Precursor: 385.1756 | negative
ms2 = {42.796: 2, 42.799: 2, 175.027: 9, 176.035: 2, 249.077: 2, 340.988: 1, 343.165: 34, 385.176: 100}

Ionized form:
[M-H]-
Predicted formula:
C21H26N2O5
Annotate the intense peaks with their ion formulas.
343.165 C19H23N2O4-, 175.027 C9H5NO3-
What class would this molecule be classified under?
Organoheterocyclic compounds > Benzoxazines > Benzoxazinones
Common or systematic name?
Olodaterol
Canonical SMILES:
O(C)c1ccc(CC(C)(C)NCC(O)c2cc(O)cc3c2OCC(=O)N3)cc1
Instrument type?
Orbitrap ID-X
Energy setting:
NCE 20
